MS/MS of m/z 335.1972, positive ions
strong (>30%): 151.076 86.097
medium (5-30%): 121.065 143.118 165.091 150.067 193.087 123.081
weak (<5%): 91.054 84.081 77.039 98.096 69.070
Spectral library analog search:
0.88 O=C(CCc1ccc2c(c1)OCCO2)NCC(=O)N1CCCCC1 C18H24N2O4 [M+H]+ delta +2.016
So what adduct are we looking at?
[M+H]+
State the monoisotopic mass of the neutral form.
334.1893
Formulas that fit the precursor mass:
C18H26N2O4 (+2.0 ppm), C12H27N6O3P (+5.1 ppm), C19H27FN2S (+6.1 ppm); 27 CHNOPSFCl formulas within 10 ppm
Candidate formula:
C18H26N2O4
Diagnostic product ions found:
91.054 = benzyl/tropylium; 84.081 = tetrahydropyridinium (piperidine type)
Predicted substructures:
amide, methoxy, benzene ring, piperidine
Annotation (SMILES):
C1CCCCN1C(=O)CNC(=O)CCc1cc(OC)ccc1OC
Which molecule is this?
3-(2,5-dimethoxyphenyl)-N-[2-oxo-2-(piperidin-1-yl)ethyl]propanamide
Instrument:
Bruker timsTOF Pro 2
Energy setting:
40 eV
Collision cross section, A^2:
179.3
